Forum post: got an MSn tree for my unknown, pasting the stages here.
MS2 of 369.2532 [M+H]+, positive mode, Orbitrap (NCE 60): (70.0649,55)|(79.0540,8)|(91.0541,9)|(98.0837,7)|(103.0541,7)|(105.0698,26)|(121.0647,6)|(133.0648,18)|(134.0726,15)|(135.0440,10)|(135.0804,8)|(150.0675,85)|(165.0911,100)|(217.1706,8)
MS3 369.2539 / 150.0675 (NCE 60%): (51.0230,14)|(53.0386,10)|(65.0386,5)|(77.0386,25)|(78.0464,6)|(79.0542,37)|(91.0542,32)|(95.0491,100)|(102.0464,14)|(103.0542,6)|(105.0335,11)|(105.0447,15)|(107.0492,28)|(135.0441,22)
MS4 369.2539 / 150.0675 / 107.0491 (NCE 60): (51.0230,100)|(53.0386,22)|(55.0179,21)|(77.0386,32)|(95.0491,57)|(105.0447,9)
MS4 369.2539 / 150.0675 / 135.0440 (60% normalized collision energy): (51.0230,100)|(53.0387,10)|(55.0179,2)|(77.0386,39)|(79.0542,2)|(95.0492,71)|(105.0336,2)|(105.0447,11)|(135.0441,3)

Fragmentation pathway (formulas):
C23H33N2O2+, minus C14H23N2 gives C9H10O2+, minus C2H3O gives C7H7O+
C23H33N2O2+, minus C14H23N2 gives C9H10O2+, minus CH3 gives C8H7O2+
Q: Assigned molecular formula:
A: C23H32N2O2
Q: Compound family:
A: Benzenoids > Benzene and substituted derivatives > Phenylpropylamines
Q: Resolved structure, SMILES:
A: C(Cc1ccc(OC)c(OC)c1)N1CCN(CCCc2ccccc2)CC1
Q: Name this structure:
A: Cutamesine
